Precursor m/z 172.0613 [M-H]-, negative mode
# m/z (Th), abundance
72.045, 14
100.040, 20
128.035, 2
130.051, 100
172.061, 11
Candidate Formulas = C7H11NO4 (-1.3 ppm)
Formula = C7H11NO4
Fragments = 130.051 C5H8NO3-, 100.040 C4H6NO2-, 72.045 C3H6NO-
Neutral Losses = C2H2O (ketene) to 130.051
Rdbe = 3
Class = Organic acids and derivatives > Carboxylic acids and derivatives > Amino acids, peptides, and analogues
Smiles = CC(=O)N1CC(O)CC1C(=O)O
Instrument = Orbitrap ID-X
Collision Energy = 20% (normalized)
